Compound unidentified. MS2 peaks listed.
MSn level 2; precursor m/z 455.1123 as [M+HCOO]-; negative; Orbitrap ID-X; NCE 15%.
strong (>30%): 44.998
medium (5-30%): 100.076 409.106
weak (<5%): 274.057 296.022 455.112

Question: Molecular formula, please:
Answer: C19H23FN2O3S2
Question: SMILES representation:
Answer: CC(C)(C)C(=O)NCCc1ccc(S(=O)(=O)N2CCc3cc(F)ccc32)s1
Question: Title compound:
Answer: N-(2-{5-[(5-fluoro-2,3-dihydro-1H-indol-1-yl)sulfonyl]thiophen-2-yl}ethyl)-2,2-dimethylpropanamide
